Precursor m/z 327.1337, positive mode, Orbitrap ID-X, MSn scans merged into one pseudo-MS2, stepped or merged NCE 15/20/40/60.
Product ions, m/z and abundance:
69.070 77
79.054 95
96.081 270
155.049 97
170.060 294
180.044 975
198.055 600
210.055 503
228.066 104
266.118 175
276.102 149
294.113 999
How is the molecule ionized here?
[M+H]+
Mass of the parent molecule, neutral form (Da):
326.1267
Which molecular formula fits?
C18H18N2O4
Class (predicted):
Organoheterocyclic compounds > Isoquinolines and derivatives > Isoquinolones and derivatives
Compound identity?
scriptaid
Assigned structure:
O=C(CCCCCN1C(=O)c2cccc3cccc(c23)C1=O)NO
